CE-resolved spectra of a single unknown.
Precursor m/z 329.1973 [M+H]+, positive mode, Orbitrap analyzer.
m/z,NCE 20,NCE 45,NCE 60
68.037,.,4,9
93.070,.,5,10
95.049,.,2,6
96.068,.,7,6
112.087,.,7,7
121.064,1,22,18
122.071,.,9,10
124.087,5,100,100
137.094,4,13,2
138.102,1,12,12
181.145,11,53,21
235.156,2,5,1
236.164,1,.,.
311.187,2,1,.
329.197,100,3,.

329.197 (C18H25N4O2+) dominates at low energy and 124.087 (C6H10N3+) at high energy.
{"formula": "C18H24N4O2", "smiles": "CCn1ccnc1N1CCN(C(=O)C(C)Oc2ccccc2)CC1"}
